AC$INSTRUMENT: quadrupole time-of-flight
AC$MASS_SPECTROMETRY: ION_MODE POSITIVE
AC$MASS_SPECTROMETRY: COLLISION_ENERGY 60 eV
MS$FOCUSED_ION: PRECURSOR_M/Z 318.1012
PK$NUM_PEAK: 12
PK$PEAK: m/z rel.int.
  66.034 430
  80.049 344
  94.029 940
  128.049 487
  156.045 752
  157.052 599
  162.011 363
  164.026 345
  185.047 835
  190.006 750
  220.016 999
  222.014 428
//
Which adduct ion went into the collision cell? [M+H]+
Formulas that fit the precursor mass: C16H16ClN3O2 (+2.6 ppm), C10H17F2NO8 (+5.4 ppm), C9H13ClFN9O (+7.4 ppm), C17H11N5O2 (+8.4 ppm); 54 CHNOPSFCl formulas within 10 ppm
What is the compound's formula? C16H16ClN3O2
Assigned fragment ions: 190.006 C10H5ClNO+; 164.026 C9H7ClN+; 162.011 C9H5ClN+; 156.045 C10H6NO+; 128.049 C9H6N+; 66.034 C4H4N+
Structure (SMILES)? Cc1ncc(C(=O)N2CC(C)Oc3c(Cl)cccc32)c(C)n1
